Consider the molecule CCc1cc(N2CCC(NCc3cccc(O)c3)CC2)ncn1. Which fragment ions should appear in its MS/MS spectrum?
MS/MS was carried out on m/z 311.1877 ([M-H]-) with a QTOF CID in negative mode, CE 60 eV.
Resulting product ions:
145.063 62 C8H7N3-
118.029 49
107.050 197 C7H7O-
106.042 999 C5H4N3-
CCS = 189.2
